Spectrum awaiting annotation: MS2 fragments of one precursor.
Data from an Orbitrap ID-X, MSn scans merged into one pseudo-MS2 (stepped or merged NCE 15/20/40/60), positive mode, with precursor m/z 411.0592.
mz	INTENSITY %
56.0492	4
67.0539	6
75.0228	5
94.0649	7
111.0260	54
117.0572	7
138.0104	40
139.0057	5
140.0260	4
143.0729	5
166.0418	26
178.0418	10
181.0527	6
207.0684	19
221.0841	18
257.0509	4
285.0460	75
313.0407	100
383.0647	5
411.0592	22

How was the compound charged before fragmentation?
[M+H]+
Predicted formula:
C18H19ClN2O3S2
Report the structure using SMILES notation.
O=C1CN(CCc2cccs2)C2CS(=O)(=O)CC2N1c1ccc(Cl)cc1
